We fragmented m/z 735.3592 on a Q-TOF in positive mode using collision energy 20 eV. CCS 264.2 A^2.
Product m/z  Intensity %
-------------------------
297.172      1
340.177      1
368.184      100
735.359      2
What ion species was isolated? [2M+H]+
Determine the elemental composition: C18H21N7O2
2D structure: CCc1ccccc1-n1cc(C(=O)N2CCCC(c3nc(=O)[nH][nH]3)C2)nn1
